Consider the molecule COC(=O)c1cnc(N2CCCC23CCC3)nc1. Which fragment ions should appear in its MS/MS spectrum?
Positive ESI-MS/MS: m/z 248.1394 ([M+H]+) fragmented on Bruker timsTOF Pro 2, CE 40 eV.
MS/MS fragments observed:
67.054 23
93.070 11
95.086 16
134.035 19
137.035 12
154.062 17
166.062 100
220.108 11
